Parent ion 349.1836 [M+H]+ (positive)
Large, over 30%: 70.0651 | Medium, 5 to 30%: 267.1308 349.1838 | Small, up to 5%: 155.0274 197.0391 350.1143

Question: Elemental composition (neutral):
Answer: C18H22F2N4O
Question: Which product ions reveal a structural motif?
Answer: 70.0651 = pyrrolinium (proline/pyrrolidine immonium)
Question: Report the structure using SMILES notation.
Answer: CC(CNC(=O)N1CCCC1c1cnn(C)c1)c1ccc(F)cc1F
Question: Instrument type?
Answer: Bruker timsTOF Pro 2
Question: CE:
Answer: 20 eV
Question: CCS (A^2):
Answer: 176.8
